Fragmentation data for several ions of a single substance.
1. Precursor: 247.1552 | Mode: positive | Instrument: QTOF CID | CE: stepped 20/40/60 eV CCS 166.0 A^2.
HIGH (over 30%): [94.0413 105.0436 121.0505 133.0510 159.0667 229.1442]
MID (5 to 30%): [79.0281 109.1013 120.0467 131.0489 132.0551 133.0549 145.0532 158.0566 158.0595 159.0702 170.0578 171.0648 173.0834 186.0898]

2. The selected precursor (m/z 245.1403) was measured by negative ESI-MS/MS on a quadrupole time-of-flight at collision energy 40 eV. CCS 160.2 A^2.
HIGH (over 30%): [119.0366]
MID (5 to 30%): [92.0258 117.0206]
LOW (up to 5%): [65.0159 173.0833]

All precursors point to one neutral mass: 246.1479 from 247.1552 as [M+H]+; 246.1476 from 245.1403 as [M-H]-.
Q: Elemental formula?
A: C13H18N4O
Q: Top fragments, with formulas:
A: from the [M-H]- precursor, 173.0833 C9H9N4-; 119.0366 C5H3N4-; 117.0206 C5HN4-; 92.0258 C4H2N3-
Q: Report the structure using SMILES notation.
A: CC(C)C(O)C1(CNc2cnc(C#N)cn2)CC1
